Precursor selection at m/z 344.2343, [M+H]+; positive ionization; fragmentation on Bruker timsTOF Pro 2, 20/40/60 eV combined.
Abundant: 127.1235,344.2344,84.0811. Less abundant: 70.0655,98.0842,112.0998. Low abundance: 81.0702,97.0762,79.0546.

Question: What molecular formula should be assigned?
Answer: C20H29N3O2
Question: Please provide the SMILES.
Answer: c1(NC(=O)C2CC=CCC2)ccccc1OCCN1CCN(C)CC1
Question: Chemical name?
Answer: N-{2-[2-(4-methylpiperazin-1-yl)ethoxy]phenyl}cyclohex-3-ene-1-carboxamide
